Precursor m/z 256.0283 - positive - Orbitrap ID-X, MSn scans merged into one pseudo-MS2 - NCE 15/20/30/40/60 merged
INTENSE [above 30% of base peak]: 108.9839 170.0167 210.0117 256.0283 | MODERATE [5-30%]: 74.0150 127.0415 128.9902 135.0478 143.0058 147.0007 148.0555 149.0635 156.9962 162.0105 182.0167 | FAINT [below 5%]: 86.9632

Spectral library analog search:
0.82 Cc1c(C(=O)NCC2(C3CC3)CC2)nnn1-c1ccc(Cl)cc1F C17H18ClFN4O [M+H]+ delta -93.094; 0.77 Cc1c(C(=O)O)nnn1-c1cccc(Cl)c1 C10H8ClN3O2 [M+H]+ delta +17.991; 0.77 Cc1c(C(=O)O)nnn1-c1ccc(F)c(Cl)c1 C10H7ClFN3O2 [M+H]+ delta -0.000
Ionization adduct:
[M+H]+
Formula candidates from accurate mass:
C10H7ClFN3O2 (-0.2 ppm), C9H7FN3O3P (+0.5 ppm), C12H11Cl2NO (-2.9 ppm), C7H8ClF2N3O3 (-4.7 ppm); 15 CHNOPSFCl formulas within 5 ppm
Which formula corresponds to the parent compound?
C10H7ClFN3O2
Annotated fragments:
128.9902 C6H3ClF+, 108.9839 C6H2Cl+
Anyone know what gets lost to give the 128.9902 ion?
C4H5N3O2
Identify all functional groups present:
carboxylic acid, benzene ring, aryl fluoride, aryl chloride
Proper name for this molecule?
1-(4-chloro-2-fluorophenyl)-5-methyl-1H-1,2,3-triazole-4-carboxylic acid
In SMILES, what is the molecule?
Cc1c(C(=O)O)nnn1-c1ccc(Cl)cc1F
